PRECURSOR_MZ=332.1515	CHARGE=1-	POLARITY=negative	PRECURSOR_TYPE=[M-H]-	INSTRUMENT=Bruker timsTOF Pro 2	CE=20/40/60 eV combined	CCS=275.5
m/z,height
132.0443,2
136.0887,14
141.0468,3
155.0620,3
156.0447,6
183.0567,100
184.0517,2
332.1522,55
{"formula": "C19H19N5O", "smiles": "Cc1nc(C)c(C)c(N2CC(C#N)C3(C2)C(=O)Nc2ccccc23)n1"}
